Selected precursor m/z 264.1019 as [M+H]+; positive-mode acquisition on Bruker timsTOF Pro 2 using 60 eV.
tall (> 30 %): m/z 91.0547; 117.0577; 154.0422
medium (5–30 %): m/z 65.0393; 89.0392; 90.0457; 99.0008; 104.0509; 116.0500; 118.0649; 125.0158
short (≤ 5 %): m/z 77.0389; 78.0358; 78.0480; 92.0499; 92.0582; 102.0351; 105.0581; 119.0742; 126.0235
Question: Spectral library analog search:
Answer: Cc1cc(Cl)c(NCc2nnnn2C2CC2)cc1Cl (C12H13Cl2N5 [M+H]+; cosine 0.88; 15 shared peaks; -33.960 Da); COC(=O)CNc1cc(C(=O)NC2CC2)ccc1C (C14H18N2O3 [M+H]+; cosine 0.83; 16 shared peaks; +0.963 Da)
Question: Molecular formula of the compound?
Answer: C12H14ClN5
Question: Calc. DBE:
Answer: 8
Question: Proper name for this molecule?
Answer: 2-chloro-N-[(1-cyclopropyl-1H-1,2,3,4-tetrazol-5-yl)methyl]-6-methylaniline
Question: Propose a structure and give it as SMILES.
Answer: Cc1cccc(Cl)c1NCc1nnnn1C1CC1
